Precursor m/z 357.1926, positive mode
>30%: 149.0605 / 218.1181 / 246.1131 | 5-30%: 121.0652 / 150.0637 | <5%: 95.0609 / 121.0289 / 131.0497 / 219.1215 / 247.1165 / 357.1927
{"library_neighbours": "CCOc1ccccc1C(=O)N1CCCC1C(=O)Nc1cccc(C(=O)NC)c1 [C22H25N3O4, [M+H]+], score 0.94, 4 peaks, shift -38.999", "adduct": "[M+H]+", "formula": "C19H24N4O3", "precursor_ion": "C19H25N4O3+", "groups": "amide; benzene ring; pyrrolidine; pyrazole", "smiles": "CCOc1ccccc1C(=O)N1CCCC1C(=O)NCc1ccnn1C", "name": "1-(2-ethoxybenzoyl)-N-[(1-methyl-1H-pyrazol-5-yl)methyl]pyrrolidine-2-carboxamide", "instrument": "Bruker timsTOF Pro 2", "collision_energy": "20 eV", "ccs": "180.5"}
